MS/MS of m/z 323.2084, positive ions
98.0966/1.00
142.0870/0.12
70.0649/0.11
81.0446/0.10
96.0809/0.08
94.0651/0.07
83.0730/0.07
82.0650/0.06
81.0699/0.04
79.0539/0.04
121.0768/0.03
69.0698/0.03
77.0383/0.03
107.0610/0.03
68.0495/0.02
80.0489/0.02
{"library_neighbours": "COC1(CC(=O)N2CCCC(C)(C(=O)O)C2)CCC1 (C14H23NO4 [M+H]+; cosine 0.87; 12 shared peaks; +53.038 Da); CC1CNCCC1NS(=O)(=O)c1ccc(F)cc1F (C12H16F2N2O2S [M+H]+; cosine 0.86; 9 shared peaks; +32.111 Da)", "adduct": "[M+H]+", "formula": "C16H26N4O3", "fragments": "142.0870 C7H12NO2+, 98.0966 C6H12N+, 70.0649 C4H8N+", "smiles": "CC(O)C1CCCN1C(=O)NCC1CCCOC1c1cn[nH]c1", "name": "(2R)-2-(1-hydroxyethyl)-N-{[(2RS,3SR)-2-(1H-pyrazol-4-yl)oxan-3-yl]methyl}pyrrolidine-1-carboxamide", "instrument": "Bruker timsTOF Pro 2", "collision_energy": "60 eV", "ccs": "173.3"}
